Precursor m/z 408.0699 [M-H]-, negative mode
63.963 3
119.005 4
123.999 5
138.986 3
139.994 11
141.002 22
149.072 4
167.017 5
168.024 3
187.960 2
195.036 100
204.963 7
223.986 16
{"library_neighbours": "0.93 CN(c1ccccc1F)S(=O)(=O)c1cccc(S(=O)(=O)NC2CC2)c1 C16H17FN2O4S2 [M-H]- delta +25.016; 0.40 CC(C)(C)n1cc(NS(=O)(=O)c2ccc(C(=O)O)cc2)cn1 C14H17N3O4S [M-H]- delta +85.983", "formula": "C17H19N3O5S2", "smiles": "C1(NS(=O)(=O)c2cccc(S(=O)(=O)N3CC(C)Oc4ncccc43)c2)CC1", "instrument": "Bruker timsTOF Pro 2", "collision_energy": "40 eV", "ccs": "186.1"}
